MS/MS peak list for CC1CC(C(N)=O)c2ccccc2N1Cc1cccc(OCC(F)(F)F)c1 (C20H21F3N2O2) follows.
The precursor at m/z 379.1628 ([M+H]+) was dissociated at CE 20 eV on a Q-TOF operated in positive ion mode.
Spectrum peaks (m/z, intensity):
334.142 999
379.163 193
189.053 65
362.137 27
190.111 26
